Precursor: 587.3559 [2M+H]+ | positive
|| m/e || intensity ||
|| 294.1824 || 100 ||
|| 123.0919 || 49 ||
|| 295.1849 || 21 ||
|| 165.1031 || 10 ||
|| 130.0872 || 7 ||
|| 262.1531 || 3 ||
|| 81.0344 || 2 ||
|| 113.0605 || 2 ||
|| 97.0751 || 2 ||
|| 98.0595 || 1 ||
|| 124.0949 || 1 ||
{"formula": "C15H23N3O3", "fragments": "294.1824 C15H24N3O3+; 165.1031 C9H13N2O+; 130.0872 C6H12NO2+; 123.0919 C7H11N2+", "smiles": "COC(=O)C1(CNC(=O)CC(C)c2c(C)n[nH]c2C)CC1", "instrument": "Bruker timsTOF Pro 2", "collision_energy": "stepped 20/40/60 eV", "ccs": "234.7"}
